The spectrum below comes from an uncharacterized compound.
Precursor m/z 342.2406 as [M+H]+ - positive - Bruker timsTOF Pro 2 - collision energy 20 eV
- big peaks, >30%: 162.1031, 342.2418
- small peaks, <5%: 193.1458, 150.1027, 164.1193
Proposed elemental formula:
C18H27N7
Give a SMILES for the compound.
C1C(NCc2cnc(N3CCCC3)nc2)CCc2nc(C(C)C)nn21
